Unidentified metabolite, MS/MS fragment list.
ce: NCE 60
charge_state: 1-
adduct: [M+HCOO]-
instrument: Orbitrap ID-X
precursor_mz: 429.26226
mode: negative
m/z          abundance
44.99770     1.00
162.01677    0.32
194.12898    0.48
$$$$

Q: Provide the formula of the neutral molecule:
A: C21H32N6O
Q: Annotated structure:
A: CCc1cc(N2CCCC(Nc3cc(COC)nc(C(C)(C)C)n3)C2)ncn1
